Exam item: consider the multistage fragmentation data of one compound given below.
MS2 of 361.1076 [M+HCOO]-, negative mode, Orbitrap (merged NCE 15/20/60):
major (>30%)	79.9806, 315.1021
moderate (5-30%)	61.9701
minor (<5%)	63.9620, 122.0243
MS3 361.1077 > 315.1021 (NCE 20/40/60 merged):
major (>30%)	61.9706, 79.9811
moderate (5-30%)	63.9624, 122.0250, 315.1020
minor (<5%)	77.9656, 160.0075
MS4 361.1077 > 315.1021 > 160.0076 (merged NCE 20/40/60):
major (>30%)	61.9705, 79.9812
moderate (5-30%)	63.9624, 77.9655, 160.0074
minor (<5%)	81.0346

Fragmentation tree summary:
C14H21N2O7S- -(CH2O2)-> C13H19N2O5S- -(C8H13NO2)-> C5H6NO3S-
Top-ranked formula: C13H20N2O5S. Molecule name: N-(4-ethyloxan-4-yl)-5-methyl-4-sulfamoylfuran-2-carboxamide. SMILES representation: CCC1(NC(=O)c2cc(S(N)(=O)=O)c(C)o2)CCOCC1.
